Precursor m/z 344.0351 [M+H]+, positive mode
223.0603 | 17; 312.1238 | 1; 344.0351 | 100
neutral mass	343.0279
formula	C17H11Cl2N3O
precursor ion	C17H12Cl2N3O+
instrument	Orbitrap ID-X
collision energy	NCE 20
